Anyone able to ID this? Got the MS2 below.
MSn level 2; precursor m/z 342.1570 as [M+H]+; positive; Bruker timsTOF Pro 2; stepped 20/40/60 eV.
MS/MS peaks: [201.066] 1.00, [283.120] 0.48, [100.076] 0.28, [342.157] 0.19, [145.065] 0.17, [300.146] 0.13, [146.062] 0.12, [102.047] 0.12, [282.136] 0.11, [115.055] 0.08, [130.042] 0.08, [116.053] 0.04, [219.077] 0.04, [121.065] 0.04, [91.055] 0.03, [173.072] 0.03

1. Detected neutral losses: C2H2O (ketene) to 300.146
2. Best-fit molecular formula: C17H19N5O3
3. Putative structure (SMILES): COc1cccc(-c2cc(-c3nc(C(C)(C)NC(C)=O)no3)[nH]n2)c1
